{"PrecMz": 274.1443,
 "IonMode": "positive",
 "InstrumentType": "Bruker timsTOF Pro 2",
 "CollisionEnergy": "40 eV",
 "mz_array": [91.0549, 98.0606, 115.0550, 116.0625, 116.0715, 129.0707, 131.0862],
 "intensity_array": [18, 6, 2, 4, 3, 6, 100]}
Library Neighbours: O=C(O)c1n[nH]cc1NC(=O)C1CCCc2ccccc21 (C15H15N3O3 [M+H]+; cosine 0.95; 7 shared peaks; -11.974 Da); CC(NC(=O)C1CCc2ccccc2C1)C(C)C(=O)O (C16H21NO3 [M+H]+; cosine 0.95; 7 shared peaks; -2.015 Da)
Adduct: [M+H]+
Formula: C16H19NO3
Fragments: 131.0862 C10H11+, 129.0707 C10H9+, 116.0715 C5H10NO2+, 116.0625 C9H8+, 98.0606 C5H8NO+, 91.0549 C7H7+
Diagnostic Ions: 91.0549 = benzyl/tropylium
Smiles: O=C(O)C1CCN(C(=O)C2CCCc3ccccc32)C1
